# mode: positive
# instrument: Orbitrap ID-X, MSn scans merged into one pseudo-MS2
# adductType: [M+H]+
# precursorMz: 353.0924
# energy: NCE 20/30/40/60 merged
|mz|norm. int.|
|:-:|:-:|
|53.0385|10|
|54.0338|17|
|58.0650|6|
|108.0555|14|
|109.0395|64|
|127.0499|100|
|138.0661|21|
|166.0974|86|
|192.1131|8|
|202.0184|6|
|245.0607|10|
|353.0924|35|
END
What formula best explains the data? C16H18Cl2N4O. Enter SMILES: Cc1cc(C(=O)N2CCCN(c3ccc(Cl)c(Cl)c3)CC2)n[nH]1.
